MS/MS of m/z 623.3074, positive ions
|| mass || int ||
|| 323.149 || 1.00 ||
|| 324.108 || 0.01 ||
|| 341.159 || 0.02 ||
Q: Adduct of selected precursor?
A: [2M+Na]+
Q: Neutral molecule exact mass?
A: 300.1586
Q: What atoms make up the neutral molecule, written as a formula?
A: C16H20N4O2
Q: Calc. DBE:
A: 9
Q: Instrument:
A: Bruker timsTOF Pro 2
Q: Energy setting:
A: 20 eV
Q: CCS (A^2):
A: 251.7
